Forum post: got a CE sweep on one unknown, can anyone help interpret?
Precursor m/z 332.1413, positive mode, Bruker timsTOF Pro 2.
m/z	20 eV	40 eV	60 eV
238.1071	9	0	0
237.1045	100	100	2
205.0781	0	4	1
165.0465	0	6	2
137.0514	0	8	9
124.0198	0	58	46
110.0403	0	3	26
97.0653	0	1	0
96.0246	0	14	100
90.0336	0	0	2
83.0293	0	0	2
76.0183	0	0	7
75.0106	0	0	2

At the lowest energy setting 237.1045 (C12H14FN2O2+) is the base peak; at the highest, 96.0246 (C5H3FN+) is.
ADDUCT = [M+H]+
FRAGMENTS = 237.1045 C12H14FN2O2+; 124.0198 C6H3FNO+; 96.0246 C5H3FN+
FORMULA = C17H18FN3O3
SMILES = COC1CC(COc2cccnc2)N(C(=O)c2cncc(F)c2)C1
